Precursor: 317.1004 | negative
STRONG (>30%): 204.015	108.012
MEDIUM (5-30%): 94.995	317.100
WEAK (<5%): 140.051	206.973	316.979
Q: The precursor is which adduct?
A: [M-H]-
Q: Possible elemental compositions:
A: C13H22N2O3S2 (+1.5 ppm), C12H17F2N4O2P (+6.2 ppm), C15H20F2O3S (-7.7 ppm), C8H20FN4O6P (-8.7 ppm), C9H18N8OS2 (+10.0 ppm); 63 CHNOPSFCl formulas within 10 ppm
Q: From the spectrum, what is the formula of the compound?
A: C13H22N2O3S2
Q: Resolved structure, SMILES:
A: CN(C)S(=O)(=O)c1ccc(CCNC(=O)C(C)(C)C)s1
Q: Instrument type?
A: Bruker timsTOF Pro 2
Q: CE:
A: 20/40/60 eV combined
Q: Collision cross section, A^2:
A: 171.0
